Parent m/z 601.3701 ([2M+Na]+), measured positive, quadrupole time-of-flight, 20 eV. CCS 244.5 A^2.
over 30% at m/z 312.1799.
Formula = C15H23N5O
Fragments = 312.1799 C15H23N5NaO+
